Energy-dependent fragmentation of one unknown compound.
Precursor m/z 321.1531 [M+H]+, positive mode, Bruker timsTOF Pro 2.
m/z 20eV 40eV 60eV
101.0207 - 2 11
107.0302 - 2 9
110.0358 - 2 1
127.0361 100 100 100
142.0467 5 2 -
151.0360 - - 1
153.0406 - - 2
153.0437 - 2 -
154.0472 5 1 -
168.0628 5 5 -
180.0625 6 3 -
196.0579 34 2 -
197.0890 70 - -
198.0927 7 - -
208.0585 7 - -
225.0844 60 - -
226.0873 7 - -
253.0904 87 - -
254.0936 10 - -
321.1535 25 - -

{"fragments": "253.0904 C11H11F2N4O+; 196.0579 C10H8F2NO+; 127.0361 C7H5F2+", "formula": "C16H18F2N4O", "smiles": "Cc1n[nH]nc1C(=O)N(Cc1cc(F)ccc1F)C1CCCC1"}
